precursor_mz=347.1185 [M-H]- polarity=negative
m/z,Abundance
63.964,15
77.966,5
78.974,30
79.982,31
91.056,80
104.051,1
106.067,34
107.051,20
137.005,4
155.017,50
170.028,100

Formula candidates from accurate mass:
C16H20N4O3S (+0.5 ppm), C13H21FN4O4S (-2.8 ppm), C15H25ClN2O3S (-4.8 ppm), C13H19ClF2N6O (-5.5 ppm); 86 CHNOPSFCl formulas within 10 ppm
Which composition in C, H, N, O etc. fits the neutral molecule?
C16H20N4O3S
Exercise: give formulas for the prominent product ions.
170.028 C7H8NO2S-, 155.017 C7H7O2S-, 106.067 C7H8N-, 91.056 C7H7-, 79.982 H2NO2S-
Any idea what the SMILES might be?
n1(C)nccc1C1NC(=O)CCC1NS(=O)(=O)c1ccccc1C
Which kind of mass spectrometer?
Bruker timsTOF Pro 2
Collision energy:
60 eV
CCS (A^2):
176.3
